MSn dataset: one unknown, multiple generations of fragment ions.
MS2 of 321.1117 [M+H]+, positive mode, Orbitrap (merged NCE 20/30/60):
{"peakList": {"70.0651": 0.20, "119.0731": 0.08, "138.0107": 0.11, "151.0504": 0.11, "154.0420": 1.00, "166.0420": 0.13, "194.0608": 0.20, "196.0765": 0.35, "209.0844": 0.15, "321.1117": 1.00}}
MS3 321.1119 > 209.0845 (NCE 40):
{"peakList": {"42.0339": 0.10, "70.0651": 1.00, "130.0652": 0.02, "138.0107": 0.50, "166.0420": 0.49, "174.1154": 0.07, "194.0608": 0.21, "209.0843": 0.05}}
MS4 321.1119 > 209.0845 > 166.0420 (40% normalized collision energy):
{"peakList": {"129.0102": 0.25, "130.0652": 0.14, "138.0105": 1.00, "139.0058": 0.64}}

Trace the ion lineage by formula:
C15H18ClN4O2+ -(C4H4N2O2)-> C11H14ClN2+ -(C2H5N)-> C9H9ClN+
Question: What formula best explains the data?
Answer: C15H17ClN4O2
Question: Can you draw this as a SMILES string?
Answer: O=c1cc(CN2CCN(c3ccc(Cl)cc3)CC2)[nH]c(=O)[nH]1
